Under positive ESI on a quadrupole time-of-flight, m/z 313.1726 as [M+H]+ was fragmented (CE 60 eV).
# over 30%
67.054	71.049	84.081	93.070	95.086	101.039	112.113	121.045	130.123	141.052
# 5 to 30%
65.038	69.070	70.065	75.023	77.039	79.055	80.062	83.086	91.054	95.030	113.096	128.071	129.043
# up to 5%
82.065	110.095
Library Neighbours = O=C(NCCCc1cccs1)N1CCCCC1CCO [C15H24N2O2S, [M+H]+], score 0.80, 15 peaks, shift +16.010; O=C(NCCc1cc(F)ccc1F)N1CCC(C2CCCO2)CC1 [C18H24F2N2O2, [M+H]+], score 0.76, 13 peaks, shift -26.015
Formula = C16H22F2N2O2
Smiles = C1(CCO)CCCCN1C(=O)NCCc1ccc(F)cc1F
